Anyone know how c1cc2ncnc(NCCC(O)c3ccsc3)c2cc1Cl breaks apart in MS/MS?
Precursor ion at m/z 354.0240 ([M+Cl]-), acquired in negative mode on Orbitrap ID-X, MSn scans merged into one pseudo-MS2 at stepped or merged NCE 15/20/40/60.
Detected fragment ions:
#Peak m/z	intensity
82.9960	11
178.0175	100
318.0460	30
